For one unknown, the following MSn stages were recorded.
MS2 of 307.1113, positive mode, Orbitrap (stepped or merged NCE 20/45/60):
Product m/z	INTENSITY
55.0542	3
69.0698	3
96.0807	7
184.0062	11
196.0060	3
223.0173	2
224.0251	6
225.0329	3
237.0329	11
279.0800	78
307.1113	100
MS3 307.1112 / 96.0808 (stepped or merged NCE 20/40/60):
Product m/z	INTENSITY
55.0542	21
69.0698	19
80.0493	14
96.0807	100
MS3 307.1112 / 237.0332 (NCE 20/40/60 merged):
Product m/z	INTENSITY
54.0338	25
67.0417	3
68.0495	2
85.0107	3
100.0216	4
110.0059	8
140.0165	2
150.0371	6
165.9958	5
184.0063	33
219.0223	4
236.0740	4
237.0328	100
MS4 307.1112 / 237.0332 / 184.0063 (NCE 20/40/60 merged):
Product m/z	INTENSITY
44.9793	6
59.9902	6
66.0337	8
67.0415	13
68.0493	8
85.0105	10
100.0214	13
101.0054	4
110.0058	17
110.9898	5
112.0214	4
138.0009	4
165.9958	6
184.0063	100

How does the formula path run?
C15H19N2O3S+, minus C5H10 gives C10H9N2O3S+, minus C3H3N gives C7H6NO3S+
adduct: [M+H]+
formula: C15H18N2O3S
smiles: C1CCCCn2c1nc1sc(C(=O)OCC)c(C)c1c2=O
